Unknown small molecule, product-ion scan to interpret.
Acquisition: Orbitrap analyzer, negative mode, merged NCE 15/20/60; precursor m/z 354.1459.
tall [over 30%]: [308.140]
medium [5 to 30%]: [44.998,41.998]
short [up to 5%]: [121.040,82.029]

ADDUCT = [M+HCOO]-
FORMULA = C18H19N3O2
SMILES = O=C(NCC1CC(=O)N(Cc2ccccc2)C1)c1cccnc1
